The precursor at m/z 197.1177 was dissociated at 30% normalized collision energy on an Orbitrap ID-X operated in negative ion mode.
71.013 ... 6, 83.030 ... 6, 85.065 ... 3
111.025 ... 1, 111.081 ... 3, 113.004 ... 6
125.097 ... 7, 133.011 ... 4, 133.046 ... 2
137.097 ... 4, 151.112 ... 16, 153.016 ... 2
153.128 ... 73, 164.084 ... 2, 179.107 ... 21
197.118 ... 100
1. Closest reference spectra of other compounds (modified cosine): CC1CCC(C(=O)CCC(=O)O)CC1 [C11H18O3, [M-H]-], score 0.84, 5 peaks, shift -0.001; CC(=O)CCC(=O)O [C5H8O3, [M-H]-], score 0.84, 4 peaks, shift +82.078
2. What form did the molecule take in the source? [M-H]-
3. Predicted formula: C11H18O3
4. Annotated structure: O=C(O)C1CC(O)(C2CCCCC2)C1
